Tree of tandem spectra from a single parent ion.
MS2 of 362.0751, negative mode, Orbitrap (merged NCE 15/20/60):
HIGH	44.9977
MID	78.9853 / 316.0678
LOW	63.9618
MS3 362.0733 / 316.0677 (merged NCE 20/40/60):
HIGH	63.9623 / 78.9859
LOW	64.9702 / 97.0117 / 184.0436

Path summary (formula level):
C14H20NO6S2-, minus CH2O2 gives C13H18NO4S2-
1. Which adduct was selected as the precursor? [M+HCOO]-
2. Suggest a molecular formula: C13H19NO4S2
3. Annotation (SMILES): Cc1cccc(CS(=O)(=O)N2CCC(S(C)(=O)=O)C2)c1
